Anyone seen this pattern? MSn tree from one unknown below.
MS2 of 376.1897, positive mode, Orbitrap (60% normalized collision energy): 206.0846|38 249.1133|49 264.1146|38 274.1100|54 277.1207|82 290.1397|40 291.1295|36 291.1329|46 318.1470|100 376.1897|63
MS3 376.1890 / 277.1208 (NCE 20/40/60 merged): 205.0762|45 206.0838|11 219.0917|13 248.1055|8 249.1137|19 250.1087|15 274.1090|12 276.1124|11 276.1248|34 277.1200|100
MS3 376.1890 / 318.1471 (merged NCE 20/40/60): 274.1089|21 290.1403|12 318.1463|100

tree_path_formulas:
C20H22N7O+, minus C5H9NO gives C15H13N6+
C20H22N7O+, minus C3H6O gives C17H16N7+
Question: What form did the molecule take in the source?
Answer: [M+H]+
Question: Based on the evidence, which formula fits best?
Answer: C20H21N7O
Question: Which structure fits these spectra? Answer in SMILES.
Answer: CC1COCCN1c1cc(-c2ccnn2C)c2ccnc(-c3ccn[nH]3)c2n1
